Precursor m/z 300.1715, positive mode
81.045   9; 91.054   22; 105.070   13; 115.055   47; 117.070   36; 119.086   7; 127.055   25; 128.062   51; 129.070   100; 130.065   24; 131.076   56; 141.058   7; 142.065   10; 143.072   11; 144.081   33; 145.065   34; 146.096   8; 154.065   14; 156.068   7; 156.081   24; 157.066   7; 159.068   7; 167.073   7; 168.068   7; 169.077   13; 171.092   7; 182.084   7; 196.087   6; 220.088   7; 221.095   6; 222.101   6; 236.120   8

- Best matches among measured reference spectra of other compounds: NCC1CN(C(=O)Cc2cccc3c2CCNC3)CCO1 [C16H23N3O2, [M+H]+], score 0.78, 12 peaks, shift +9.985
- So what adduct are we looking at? [M+H]+
- exact_mass_neutral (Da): 299.1634
- Possible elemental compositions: C15H26NO3P (-2.7 ppm), C17H21N3O2 (+2.8 ppm), C9H26ClN7S (-5.6 ppm), C12H19F2N7 (-9.3 ppm); 21 CHNOPSFCl formulas within 10 ppm
- State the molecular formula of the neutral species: C17H21N3O2
- Which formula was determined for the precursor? C17H22N3O2+
- Interpreted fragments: 169.077 C11H9N2+; 154.065 C11H8N+; 105.070 C8H9+; 91.054 C7H7+; 81.045 C4H5N2+
- Which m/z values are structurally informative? 91.054 = benzyl/tropylium
- Compound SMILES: Cc1ccc(-c2cnc(N3CCCC(O)C3)nc2)c(CO)c1
- Instrument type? Bruker timsTOF Pro 2
- Energy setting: 60 eV
- Collision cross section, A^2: 173.2
